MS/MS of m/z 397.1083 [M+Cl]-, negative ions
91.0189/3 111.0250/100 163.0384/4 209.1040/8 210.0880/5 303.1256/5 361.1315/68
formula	C17H19FN4O4
fragments	361.1315 C17H18FN4O4-, 209.1040 C9H13N4O2-, 111.0250 C6H4FO-
rdbe	10
smiles	Cn1ncc(NC(=O)COc2ccc(F)cc2)c(N2CCOCC2)c1=O
instrument	Orbitrap ID-X, MSn scans merged into one pseudo-MS2
collision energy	merged NCE 15/20/40/60
